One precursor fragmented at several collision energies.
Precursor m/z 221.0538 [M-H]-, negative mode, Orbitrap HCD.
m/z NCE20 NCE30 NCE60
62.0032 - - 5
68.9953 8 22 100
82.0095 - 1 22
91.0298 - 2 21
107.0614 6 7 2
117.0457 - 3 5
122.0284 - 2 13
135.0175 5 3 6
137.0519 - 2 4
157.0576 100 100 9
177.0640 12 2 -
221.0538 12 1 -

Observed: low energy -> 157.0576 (C7H7F2N2-) base peak; high energy -> 68.9953 (CF3-) base peak.
Give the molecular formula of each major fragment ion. 177.0640 C7H8F3N2-; 157.0576 C7H7F2N2-; 91.0298 C5H3N2-; 68.9953 CF3-
Which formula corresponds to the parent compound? C8H9F3N2O2
Give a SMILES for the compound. CCC(C(=O)O)n1ccc(C(F)(F)F)n1
